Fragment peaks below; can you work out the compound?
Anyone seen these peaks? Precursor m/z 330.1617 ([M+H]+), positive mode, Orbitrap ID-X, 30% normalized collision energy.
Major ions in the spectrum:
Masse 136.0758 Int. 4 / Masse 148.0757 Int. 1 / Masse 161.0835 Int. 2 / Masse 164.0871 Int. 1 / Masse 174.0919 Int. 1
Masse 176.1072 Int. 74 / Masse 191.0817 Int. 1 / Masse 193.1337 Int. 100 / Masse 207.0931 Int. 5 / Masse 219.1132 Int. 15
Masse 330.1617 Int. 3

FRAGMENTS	219.1132 C12H15N2O2+, 193.1337 C11H17N2O+, 176.1072 C11H14NO+
FORMULA	C18H20FN3O2
GROUPS	methoxy; aniline nitrogen; urea; benzene ring; pyrrolidine; aryl fluoride
SMILES	COc1ccccc1N1CCC(NC(=O)Nc2cccc(F)c2)C1
